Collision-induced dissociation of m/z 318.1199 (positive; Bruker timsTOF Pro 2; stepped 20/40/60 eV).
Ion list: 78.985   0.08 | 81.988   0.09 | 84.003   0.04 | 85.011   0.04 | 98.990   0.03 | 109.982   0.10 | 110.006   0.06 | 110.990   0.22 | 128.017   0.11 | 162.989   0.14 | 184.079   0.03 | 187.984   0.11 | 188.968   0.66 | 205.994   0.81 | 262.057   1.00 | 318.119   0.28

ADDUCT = [M+H]+
FRAGMENTS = 262.057 C10H16NO3S2+, 205.994 C6H8NO3S2+, 188.968 C6H5O3S2+, 187.984 C6H6NO2S2+, 162.989 C5H7O2S2+, 110.990 C5H3OS+, 109.982 C5H2OS+, 81.988 C4H2S+
FORMULA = C14H23NO3S2
RDBE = 4
GROUPS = amide; thiophene
SMILES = CCC(C)N(C(=O)c1cc(S(C)(=O)=O)cs1)C(C)CC
